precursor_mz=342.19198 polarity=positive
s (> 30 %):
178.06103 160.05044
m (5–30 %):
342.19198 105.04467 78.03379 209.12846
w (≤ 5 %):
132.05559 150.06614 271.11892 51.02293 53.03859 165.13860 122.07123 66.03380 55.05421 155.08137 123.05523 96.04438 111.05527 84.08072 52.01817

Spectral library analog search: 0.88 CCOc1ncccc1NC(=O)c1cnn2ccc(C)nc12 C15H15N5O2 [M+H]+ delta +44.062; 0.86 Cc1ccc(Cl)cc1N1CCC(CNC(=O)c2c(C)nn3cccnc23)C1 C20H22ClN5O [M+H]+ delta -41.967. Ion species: [M+H]+. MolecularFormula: C18H23N5O2. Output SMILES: Cc1ccn2ncc(C(=O)N3CCCC(C(=O)NCC4CC4)C3)c2n1. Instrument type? Orbitrap ID-X, MSn scans merged into one pseudo-MS2. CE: NCE 20/30/40/60 merged.
